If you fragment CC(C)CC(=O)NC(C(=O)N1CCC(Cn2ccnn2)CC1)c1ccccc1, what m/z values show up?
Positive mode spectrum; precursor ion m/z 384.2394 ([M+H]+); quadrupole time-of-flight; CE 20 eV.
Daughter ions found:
strong (>30%): 167.130 [C8H15N4+]
medium (5-30%): 98.097 [C6H12N+] 190.123 [C12H16NO+] 106.066 [C7H8N+] 218.119 [C13H16NO2+]
weak (<5%): 300.183 [C16H22N5O+] 384.241 [C21H30N5O2+]
Collision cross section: 191.3
